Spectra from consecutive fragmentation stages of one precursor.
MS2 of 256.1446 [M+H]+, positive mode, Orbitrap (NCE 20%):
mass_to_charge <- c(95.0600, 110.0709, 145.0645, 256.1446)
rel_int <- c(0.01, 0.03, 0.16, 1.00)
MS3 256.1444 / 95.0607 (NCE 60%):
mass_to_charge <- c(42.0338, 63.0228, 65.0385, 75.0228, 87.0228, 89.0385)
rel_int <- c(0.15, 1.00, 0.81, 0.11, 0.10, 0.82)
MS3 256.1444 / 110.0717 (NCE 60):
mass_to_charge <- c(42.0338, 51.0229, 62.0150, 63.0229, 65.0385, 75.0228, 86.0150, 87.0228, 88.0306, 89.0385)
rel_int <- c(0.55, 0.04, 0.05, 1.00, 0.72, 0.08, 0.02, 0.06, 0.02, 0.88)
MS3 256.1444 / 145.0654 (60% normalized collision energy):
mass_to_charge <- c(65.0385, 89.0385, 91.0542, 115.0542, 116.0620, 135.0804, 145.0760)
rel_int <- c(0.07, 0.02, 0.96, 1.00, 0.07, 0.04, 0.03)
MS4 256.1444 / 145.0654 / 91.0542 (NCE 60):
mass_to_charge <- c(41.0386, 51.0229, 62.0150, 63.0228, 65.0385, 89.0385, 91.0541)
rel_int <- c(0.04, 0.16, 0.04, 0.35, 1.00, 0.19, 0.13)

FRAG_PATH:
C15H18N3O+, minus C10H11NO gives C5H7N2+
C15H18N3O+, minus C10H10O gives C5H8N3+
C15H18N3O+, minus C5H9N3 gives C10H9O+, minus C3H2O gives C7H7+
Q: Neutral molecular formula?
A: C15H17N3O
Q: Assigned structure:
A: Cc1[nH]nc(C)c1NC(=O)c1ccc2c(c1)CCC2
Q: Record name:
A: N-(3,5-dimethyl-1H-pyrazol-4-yl)-2,3-dihydro-1H-indene-5-carboxamide
